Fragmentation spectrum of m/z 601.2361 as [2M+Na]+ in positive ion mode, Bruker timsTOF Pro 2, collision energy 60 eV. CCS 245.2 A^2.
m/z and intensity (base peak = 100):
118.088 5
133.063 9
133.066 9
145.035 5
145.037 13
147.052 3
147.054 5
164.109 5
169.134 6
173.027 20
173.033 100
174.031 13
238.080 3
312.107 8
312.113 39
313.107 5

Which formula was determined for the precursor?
C30H32F2N6NaO4+
Major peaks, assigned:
173.033 C7H6N2NaO2+
Formula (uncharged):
C15H16FN3O2
What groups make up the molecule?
amide; benzene ring; aryl fluoride
Structure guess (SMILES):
c1(CN(C)C(=O)c2nc(C)c(C)[nH]c2=O)ccccc1F
